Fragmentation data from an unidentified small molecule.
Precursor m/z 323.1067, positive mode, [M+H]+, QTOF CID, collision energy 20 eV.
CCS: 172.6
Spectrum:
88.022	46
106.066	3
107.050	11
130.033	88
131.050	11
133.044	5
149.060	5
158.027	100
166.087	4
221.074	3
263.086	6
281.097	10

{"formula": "C15H18N2O4S", "smiles": "CC(=O)N1CSCC1C(=O)NC(CC(=O)O)c1ccccc1"}
